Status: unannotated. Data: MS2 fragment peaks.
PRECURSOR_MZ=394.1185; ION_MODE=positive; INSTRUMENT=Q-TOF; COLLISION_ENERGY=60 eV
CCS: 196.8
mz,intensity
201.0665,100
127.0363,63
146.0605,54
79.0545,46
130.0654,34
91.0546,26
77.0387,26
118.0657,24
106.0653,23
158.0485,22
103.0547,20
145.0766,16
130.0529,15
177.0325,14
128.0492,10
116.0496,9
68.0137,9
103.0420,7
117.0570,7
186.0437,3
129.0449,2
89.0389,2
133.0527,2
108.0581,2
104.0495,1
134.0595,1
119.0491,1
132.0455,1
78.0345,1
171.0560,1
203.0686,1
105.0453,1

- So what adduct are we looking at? [M+H]+
- What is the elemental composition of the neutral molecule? C19H15F4N3O2
- Enter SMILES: C(=O)(NC(c1ccc(F)cc1)C(F)(F)F)c1cc(=O)n(-c2ccc(C)cc2)[nH]1
